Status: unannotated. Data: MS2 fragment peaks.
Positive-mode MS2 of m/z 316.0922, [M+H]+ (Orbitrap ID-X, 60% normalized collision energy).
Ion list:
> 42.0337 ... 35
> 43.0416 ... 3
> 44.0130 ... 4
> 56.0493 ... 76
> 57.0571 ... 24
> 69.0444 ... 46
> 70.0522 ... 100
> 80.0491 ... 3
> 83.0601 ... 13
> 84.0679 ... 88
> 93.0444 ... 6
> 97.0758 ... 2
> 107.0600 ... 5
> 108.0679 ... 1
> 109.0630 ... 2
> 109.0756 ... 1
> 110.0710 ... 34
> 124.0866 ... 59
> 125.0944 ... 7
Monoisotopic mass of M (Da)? 315.0853. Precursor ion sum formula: C13H16F2N3O2S+. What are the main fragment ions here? 125.0944 C6H11N3+, 124.0866 C6H10N3+, 110.0710 C5H8N3+, 93.0444 C5H5N2+, 83.0601 C4H7N2+. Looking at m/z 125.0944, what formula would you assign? C6H11N3+. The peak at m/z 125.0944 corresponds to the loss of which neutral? C7H5F2O2S. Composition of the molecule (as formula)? C13H15F2N3O2S. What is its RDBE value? 7. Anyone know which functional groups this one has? sulfonamide, benzene ring, pyrazole, aryl fluoride. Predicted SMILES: CCc1nn(C)cc1NS(=O)(=O)c1cc(C)c(F)cc1F.
